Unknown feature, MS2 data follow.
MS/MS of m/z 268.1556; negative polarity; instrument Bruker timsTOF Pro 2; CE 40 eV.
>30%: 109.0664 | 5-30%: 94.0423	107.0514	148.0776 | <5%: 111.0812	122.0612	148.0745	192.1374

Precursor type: [M-H]-
Q: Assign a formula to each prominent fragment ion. 109.0664 C7H9O-, 107.0514 C7H7O-, 94.0423 C6H6O-
m/z 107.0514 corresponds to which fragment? C7H7O-
Loss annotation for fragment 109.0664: C7H13NO3
Give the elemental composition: C14H23NO4
Unsaturation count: 4
Putative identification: 1-(2,4-dimethylpent-4-enoyl)-3-(methoxymethyl)pyrrolidine-3-carboxylic acid
Can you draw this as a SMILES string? C=C(C)CC(C)C(=O)N1CCC(COC)(C(=O)O)C1
